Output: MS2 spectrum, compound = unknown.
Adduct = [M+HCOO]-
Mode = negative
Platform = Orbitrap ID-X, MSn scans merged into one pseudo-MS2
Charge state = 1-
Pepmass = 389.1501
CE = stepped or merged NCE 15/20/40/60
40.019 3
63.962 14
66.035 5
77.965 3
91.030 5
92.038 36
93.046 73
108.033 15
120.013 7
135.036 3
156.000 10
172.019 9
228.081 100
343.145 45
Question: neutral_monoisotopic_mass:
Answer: 344.1518
Question: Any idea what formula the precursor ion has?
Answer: C15H25N4O6S-
Question: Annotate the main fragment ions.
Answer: 343.145 C14H23N4O4S-, 228.081 C9H14N3O2S-, 93.046 C5H5N2-
Question: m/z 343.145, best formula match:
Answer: C14H23N4O4S-
Question: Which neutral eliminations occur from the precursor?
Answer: CH2O2 (formic acid from the adduct) to 343.145
Question: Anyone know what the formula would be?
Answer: C14H24N4O4S
Question: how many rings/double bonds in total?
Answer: 5
Question: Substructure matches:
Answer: alcohol, sulfonamide, urea, pyridine
Question: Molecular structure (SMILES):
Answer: CCC(CO)NC(=O)Nc1ccc(S(=O)(=O)NC(C)(C)C)cn1
